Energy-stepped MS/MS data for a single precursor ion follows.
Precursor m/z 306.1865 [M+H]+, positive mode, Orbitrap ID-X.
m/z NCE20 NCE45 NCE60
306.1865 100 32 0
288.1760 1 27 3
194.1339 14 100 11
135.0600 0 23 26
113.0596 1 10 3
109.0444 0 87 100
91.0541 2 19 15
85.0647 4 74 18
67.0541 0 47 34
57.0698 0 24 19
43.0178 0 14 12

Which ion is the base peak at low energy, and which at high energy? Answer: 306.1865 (C18H25FNO2+) and 109.0444 (C7H6F+), respectively.
Label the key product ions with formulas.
288.1760 C18H23FNO+, 194.1339 C12H17FN+, 135.0600 C9H8F+, 113.0596 C6H9O2+, 109.0444 C7H6F+, 91.0541 C7H7+, 85.0647 C5H9O+, 67.0541 C5H7+
Anyone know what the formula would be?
C18H24FNO2
Deduced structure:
O=C(C1CCOCC1)N1CCCCC(c2ccc(F)cc2)C1
